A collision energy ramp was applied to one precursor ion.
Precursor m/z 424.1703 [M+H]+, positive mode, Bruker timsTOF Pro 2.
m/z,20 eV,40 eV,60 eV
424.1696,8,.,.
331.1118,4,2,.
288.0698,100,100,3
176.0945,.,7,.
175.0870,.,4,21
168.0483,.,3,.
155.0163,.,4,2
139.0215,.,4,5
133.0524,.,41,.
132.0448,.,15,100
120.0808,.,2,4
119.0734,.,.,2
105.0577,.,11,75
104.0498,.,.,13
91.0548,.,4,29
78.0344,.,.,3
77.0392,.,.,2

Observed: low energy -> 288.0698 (C15H14NO3S+) base peak; high energy -> 132.0448 (C8H6NO+) base peak.
Question: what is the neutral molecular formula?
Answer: C23H25N3O3S
Question: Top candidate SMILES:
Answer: Cc1ccc(S(=O)(=O)N(C)c2ccc(C(=O)N3CCn4cccc4C3C)cc2)cc1
Question: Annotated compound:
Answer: N,4-dimethyl-N-(4-{1-methyl-1H,2H,3H,4H-pyrrolo[1,2-a]pyrazine-2-carbonyl}phenyl)benzene-1-sulfonamide
